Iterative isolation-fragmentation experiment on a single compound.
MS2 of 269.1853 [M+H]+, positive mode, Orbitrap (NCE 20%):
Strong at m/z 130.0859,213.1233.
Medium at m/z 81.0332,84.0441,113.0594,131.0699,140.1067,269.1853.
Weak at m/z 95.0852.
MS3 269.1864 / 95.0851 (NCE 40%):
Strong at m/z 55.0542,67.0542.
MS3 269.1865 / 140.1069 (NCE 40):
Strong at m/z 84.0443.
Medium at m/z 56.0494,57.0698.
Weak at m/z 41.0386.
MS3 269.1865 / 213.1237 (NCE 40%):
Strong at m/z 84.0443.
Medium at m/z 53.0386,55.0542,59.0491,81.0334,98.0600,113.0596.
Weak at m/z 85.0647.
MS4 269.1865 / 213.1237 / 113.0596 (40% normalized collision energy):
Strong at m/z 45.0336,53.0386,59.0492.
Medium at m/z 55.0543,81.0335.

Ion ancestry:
C14H25N2O3+, minus C7H14N2O3 gives C7H11+
C14H25N2O3+, minus C6H11NO2 gives C8H14NO+
C14H25N2O3+, minus C4H8 gives C10H17N2O3+, minus C4H8N2O gives C6H9O2+
formula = C14H24N2O3
smiles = C1(=O)CC(NC(=O)C2(COC)CC2)CN1C(C)(C)C
